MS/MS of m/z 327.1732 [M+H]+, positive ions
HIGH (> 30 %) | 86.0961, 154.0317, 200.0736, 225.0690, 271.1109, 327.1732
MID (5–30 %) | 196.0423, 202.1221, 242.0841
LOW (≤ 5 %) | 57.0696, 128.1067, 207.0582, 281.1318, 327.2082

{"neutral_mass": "326.1664", "candidate_formulas": "C15H28ClFO4 (-0.3 ppm), C17H19FN6 (+1.2 ppm), C16H26N2O3S (-1.5 ppm), C9H20F6N6 (+1.7 ppm); 19 CHNOPSFCl formulas within 5 ppm", "formula": "C16H26N2O3S", "precursor_ion": "C16H27N2O3S+", "smiles": "CCOC(=O)c1cc(CC)sc1NC(=O)CCNC(C)(C)C", "instrument": "Orbitrap ID-X", "collision_energy": "NCE 20"}
